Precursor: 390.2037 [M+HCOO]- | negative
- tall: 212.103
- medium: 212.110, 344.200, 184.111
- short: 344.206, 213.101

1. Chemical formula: C19H27N3O3
2. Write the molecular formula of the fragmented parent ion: C20H28N3O5-
3. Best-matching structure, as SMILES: O=C(CNC(=O)C1(c2ccccc2)CCC1)NCCN1CCOCC1
4. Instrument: Bruker timsTOF Pro 2
5. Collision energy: 40 eV
6. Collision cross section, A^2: 194.3
